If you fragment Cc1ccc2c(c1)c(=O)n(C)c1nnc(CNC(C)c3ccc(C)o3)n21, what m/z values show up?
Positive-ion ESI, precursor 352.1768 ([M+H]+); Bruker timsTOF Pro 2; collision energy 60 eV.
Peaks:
    79.0550  18 <C6H7+>
    81.0708  15 <C6H9+>
    109.0654  100 <C7H9O+>
    146.0619  26
    158.0730  11
    159.0558  41
    200.0697  10
    215.0915  53
Ion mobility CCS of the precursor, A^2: 257.8
